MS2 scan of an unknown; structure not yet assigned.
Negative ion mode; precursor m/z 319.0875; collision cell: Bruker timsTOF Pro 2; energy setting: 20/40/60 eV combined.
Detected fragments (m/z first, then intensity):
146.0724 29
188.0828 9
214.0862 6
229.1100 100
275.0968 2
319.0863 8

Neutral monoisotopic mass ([M-H]-): 319.0875 + 1.0073 = 320.0948 Da
Against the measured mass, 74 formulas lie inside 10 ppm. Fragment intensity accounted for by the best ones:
C9H19F2N2O6P -0.3 ppm, 100%
C14H16N4O3S +1.5 ppm, 100%
C11H17FN4O4S -2.1 ppm, 100%
Rather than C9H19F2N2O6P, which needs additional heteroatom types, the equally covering C14H16N4O3S is selected (+1.5 ppm, RDBE 9).
Fragment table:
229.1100 C12H13N4O-, loss of C2H2O2S
146.0724 C8H8N3-, loss of C6H7NO3S
Final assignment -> 3-{1,3-dimethyl-1H-pyrazolo[3,4-b]pyridine-5-amido}thiolane-3-carboxylic acid, C14H16N4O3S, Cc1nn(C)c2ncc(C(=O)NC3(C(=O)O)CCSC3)cc12
